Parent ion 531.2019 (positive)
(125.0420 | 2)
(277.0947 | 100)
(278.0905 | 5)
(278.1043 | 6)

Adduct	[2M+Na]+
Formula	C15H14N2O2
Fragments	277.0947 C15H14N2NaO2+
Instrument	Bruker timsTOF Pro 2
Collision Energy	stepped 20/40 eV
Ccs	241.7
